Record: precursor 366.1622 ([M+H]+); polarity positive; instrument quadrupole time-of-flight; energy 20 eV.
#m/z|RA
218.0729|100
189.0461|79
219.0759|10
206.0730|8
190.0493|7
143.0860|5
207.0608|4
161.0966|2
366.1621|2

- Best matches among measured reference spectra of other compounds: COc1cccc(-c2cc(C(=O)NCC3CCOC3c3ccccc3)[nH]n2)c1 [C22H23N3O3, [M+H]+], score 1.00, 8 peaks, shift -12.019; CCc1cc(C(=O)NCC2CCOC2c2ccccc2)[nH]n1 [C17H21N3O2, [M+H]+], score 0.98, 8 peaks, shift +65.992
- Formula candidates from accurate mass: C21H20FN3O2 (+2.7 ppm), C15H22F3N3O4 (-3.6 ppm), C11H18F3N9O2 (+3.7 ppm), C14H27ClF3NO4 (-8.6 ppm); 70 CHNOPSFCl formulas within 10 ppm
- Formula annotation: C21H20FN3O2
- Formula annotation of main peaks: 218.0729 C11H9FN3O+; 206.0730 C10H9FN3O+; 189.0461 C10H6FN2O+; 143.0860 C11H11+
- Structure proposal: O=C(NCC1CCOC1c1ccccc1)c1cc(-c2ccc(F)cc2)[nH]n1
- Library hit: 5-(4-fluorophenyl)-N-{[(2R,3S)-2-phenyloxolan-3-yl]methyl}-1H-pyrazole-3-carboxamide
